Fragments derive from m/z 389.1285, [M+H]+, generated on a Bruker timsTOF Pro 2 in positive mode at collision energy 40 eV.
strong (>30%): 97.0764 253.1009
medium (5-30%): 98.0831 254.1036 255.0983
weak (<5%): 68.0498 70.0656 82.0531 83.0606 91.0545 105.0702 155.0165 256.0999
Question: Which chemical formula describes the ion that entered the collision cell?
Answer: C18H21N4O4S+
Question: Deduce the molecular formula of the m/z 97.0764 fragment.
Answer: C5H9N2+
Question: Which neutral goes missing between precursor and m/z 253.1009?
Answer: C6H4N2O2
Question: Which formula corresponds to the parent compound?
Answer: C18H20N4O4S
Question: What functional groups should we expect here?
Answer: tertiary amine; sulfonamide; benzene ring; piperazine; furan
Question: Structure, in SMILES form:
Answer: Cc1ccc(S(=O)(=O)N2CCN(Cc3nc(-c4ccco4)no3)CC2)cc1
